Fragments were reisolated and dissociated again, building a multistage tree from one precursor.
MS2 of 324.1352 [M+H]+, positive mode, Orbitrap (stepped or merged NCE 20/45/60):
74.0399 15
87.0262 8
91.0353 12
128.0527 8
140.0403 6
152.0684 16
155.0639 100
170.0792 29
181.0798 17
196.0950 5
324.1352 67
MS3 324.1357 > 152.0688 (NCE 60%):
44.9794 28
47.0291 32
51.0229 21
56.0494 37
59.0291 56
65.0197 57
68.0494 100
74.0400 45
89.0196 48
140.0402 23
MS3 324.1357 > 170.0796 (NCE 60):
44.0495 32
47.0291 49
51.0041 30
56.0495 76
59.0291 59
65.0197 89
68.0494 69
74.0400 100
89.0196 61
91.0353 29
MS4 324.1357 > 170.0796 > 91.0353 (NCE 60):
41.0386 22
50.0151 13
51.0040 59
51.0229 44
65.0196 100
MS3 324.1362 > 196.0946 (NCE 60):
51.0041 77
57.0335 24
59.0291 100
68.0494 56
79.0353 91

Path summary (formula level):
C13H21F3N3OS+ -(C7H12N2OS)-> C6H9F3N+
C13H21F3N3OS+ -(C7H10N2S)-> C6H11F3NO+ -(C2H6FNO)-> C4H5F2+
C13H21F3N3OS+ -(C5H8N2S)-> C8H13F3NO+
Elemental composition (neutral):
C13H20F3N3OS
Putative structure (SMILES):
CCc1cnc(N2CCN(CC(C)(O)C(F)(F)F)CC2)s1
